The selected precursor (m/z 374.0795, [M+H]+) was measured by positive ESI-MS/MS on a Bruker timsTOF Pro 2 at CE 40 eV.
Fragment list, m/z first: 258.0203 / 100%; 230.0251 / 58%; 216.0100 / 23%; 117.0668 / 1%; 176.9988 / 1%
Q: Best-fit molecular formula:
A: C15H14F3N3O3S
Q: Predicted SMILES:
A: NC(=O)C1(O)CN(C(=O)CCc2nc3cc(C(F)(F)F)ccc3s2)C1
Q: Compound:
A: 3-hydroxy-1-{3-[5-(trifluoromethyl)-1,3-benzothiazol-2-yl]propanoyl}azetidine-3-carboxamide
